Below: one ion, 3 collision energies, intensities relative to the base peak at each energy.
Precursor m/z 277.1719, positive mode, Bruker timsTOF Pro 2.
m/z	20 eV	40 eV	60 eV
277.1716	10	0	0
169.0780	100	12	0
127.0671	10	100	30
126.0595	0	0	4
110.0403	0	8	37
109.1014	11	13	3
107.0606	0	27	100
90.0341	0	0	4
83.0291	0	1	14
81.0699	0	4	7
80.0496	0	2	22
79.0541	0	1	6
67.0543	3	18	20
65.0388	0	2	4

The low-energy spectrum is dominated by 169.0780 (C8H10FN2O+), the high-energy spectrum by 107.0606 (C6H7N2+).
1. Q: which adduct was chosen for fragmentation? [M+H]+
2. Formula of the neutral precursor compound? C16H21FN2O
3. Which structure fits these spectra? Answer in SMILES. Fc1ccc(NC2CCC3CCCC32)cc1NC(C)=O
